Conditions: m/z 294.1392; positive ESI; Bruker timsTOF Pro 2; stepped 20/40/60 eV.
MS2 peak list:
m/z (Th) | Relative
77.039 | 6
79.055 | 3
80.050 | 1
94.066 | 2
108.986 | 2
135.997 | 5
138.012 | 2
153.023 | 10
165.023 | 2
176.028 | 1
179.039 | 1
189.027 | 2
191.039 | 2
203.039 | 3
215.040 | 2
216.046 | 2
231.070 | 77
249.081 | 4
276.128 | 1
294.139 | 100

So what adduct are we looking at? [M+H]+. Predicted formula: C13H19N5OS. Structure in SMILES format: CN(C)CC1(O)CCCN(c2ncnc3scnc23)C1. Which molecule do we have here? 3-[(dimethylamino)methyl]-1-{[1,3]thiazolo[5,4-d]pyrimidin-7-yl}piperidin-3-ol.
